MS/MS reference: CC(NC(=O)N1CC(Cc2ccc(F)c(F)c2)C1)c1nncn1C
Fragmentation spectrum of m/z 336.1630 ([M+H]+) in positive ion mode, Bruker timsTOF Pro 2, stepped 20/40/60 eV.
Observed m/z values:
Low abundance [<5%] at m/z 165.0523 [C10H7F2+] 147.0613.
Less abundant [5-30%] at m/z 336.1638 [C16H20F2N5O+] 184.0944 [C10H12F2N+] 167.0678 [C10H9F2+] 127.0370 [C7H5F2+] 84.0567 [C3H6N3+].
Abundant [>30%] at m/z 153.0785 [C6H9N4O+] 110.0723.
